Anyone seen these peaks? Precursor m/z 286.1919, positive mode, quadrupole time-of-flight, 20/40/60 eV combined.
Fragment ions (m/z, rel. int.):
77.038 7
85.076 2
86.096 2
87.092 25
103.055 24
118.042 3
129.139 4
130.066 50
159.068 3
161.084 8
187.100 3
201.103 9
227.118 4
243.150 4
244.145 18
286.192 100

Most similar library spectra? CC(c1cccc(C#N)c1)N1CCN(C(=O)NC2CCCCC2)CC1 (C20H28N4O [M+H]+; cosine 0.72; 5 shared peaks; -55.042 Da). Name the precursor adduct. [M+H]+. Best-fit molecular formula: C17H23N3O. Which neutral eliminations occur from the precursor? C3H6 (propene) to 244.145. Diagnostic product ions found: 77.038 = phenyl. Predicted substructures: amide, tertiary amine, nitrile, benzene ring, piperazine. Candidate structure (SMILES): CC(C)N1CCN(C(=O)C(CC#N)c2ccccc2)CC1. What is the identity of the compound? 4-oxo-3-phenyl-4-[4-(propan-2-yl)piperazin-1-yl]butanenitrile.
